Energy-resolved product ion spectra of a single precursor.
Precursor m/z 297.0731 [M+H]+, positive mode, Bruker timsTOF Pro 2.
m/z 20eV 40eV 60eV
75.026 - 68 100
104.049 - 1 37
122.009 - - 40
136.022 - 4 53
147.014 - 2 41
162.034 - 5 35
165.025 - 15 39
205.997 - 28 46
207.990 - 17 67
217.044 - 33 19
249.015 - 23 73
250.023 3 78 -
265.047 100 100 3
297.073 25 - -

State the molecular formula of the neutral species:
C13H16N2O2S2
Tentative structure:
O=c1c2c3c(sc2nc(SC)n1CCOC)CCC3
Identify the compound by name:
11-(2-methoxyethyl)-10-(methylsulfanyl)-7-thia-9,11-diazatricyclo[6.4.0.0,2,6]dodeca-1(8),2(6),9-trien-12-one
